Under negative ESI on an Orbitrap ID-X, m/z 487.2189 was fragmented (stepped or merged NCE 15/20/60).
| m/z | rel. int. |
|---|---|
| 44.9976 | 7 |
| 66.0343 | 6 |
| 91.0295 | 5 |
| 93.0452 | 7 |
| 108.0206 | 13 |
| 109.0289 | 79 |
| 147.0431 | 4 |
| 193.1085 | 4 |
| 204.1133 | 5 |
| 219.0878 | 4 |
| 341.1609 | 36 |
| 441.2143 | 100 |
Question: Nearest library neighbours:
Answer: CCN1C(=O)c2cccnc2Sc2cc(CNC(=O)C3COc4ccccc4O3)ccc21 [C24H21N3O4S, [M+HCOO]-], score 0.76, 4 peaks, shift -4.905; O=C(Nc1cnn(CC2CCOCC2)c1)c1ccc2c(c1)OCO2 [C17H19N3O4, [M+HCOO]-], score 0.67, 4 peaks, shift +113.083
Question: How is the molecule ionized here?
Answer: [M+HCOO]-
Question: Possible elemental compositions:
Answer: C23H30N4O5 (-2.1 ppm), C23H36ClFN2OS (-3.2 ppm), C16H35N4O8P (+3.3 ppm), C16H27F5N8O (-4.8 ppm); 66 CHNOPSFCl formulas within 5 ppm
Question: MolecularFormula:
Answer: C23H30N4O5
Question: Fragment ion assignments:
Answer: 441.2143 C23H29N4O5-, 204.1133 C11H14N3O-, 147.0431 C7H5N3O-, 109.0289 C6H5O2-, 93.0452 C5H5N2-, 91.0295 C5H3N2-, 66.0343 C4H4N-, 44.9976 CHO2-
Question: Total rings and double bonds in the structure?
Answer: 11
Question: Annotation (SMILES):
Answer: CC(C)(C)OC(=O)N1CCCC(C(=O)Nc2cnn(CC3COc4ccccc4O3)c2)C1
